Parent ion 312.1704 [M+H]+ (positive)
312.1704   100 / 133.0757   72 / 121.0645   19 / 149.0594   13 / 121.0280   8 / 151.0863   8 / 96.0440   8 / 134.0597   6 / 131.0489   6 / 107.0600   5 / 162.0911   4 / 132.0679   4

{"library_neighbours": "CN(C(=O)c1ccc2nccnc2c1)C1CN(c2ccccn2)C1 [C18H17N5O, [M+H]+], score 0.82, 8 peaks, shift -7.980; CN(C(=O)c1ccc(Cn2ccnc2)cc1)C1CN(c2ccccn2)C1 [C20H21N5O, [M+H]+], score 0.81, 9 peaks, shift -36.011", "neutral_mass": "311.1634", "candidate_formulas": "C8H19F2N9O2 (+0.5 ppm), C18H21N3O2 (-0.8 ppm), C13H22ClN7 (+1.9 ppm); 13 CHNOPSFCl formulas within 5 ppm", "formula": "C18H21N3O2", "fragments": "149.0594 C9H9O2+, 133.0757 C8H9N2+, 121.0645 C8H9O+", "rdbe": "10", "smiles": "CCOc1ccccc1C(=O)N(C)C1CN(c2ccccn2)C1", "instrument": "Orbitrap ID-X", "collision_energy": "NCE 20/45/60 merged"}
